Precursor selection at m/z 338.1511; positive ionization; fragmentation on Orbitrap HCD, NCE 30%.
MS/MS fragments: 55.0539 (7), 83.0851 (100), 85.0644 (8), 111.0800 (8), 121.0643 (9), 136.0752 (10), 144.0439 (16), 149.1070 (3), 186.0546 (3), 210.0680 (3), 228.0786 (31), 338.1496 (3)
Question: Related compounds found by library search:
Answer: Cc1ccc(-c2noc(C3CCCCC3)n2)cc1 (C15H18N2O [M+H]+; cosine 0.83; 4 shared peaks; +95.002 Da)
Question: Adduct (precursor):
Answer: [M+H]+
Question: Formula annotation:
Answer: C18H24ClNO3
Question: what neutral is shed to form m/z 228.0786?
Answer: C7H10O
Question: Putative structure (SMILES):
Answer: O=C(Nc1cc(Cl)ccc1OCC1CCCO1)C1CCCCC1
Question: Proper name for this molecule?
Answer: N-[5-chloro-2-(tetrahydro-2-furanylmethoxy)phenyl]cyclohexanecarboxamide
